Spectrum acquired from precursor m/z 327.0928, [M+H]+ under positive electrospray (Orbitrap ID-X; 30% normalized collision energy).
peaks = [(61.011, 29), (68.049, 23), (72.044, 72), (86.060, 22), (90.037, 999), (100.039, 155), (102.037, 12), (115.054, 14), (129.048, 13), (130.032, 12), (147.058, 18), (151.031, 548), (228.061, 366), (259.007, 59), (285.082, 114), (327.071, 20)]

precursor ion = C15H20ClN2O2S+
formula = C15H19ClN2O2S
smiles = c1ccc(Cl)c(C2CCN(C(=O)CNC(C)=O)CCS2)c1
